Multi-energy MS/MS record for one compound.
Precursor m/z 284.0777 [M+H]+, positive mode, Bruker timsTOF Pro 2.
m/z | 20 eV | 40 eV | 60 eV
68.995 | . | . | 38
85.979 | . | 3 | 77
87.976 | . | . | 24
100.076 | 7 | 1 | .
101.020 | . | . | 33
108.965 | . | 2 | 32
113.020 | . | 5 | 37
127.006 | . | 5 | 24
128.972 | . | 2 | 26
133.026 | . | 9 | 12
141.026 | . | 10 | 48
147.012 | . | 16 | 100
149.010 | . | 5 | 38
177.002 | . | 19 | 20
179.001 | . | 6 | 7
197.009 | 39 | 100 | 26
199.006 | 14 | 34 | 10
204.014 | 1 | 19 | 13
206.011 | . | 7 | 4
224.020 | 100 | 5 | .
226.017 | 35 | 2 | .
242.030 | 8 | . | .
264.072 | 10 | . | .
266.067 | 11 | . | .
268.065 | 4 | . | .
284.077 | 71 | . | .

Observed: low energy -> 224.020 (C7H6ClF3N3+) base peak; high energy -> 147.012 (C5H5ClFN2+) base peak.
Annotate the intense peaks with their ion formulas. 264.072 C10H13ClF2N3O+; 224.020 C7H6ClF3N3+; 204.014 C7H5ClF2N3+; 197.009 C6H5ClF3N2+; 177.002 C6H4ClF2N2+; 147.012 C5H5ClFN2+; 141.026 C6H3F2N2+; 127.006 C5H4ClN2+. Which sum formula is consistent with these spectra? C10H13ClF3N3O. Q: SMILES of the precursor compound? CCCNC(=O)Cn1nc(C(F)(F)F)c(Cl)c1C. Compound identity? 2-[4-chloro-5-methyl-3-(trifluoromethyl)-1H-pyrazol-1-yl]-N-propylacetamide.
